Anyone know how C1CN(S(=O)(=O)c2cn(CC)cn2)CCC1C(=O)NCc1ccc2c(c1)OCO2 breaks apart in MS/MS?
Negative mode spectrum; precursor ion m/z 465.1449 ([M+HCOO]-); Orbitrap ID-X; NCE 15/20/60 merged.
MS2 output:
44.9976:100[CHO2-] 174.0333:11 419.1392:9[C19H23N4O5S-] 465.1460:3
